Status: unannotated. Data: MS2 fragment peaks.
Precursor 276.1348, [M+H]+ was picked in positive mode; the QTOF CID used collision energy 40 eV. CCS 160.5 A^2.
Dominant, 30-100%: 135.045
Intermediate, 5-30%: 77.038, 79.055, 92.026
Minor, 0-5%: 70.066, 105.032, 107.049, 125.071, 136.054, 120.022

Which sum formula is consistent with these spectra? C14H17N3O3. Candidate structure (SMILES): COc1ccccc1C(=O)NC(C)(C)c1nc(C)no1.
